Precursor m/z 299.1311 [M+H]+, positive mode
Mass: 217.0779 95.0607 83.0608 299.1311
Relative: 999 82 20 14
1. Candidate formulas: C18H19ClN2 (+0.5 ppm), C16H15FN4O (+2.8 ppm), C11H15F5N4 (+7.2 ppm), C11H24ClN2O3P (+8.4 ppm); 32 CHNOPSFCl formulas within 10 ppm
2. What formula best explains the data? C16H15FN4O
3. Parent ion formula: C16H16FN4O+
4. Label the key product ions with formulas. 217.0779 C12H10FN2O+, 95.0607 C5H7N2+
5. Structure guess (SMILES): n1(C)cc(CNc2ccc(Oc3ccc(F)cc3)cn2)cn1
6. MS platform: Bruker timsTOF Pro 2
7. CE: 20 eV
8. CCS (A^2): 171.2
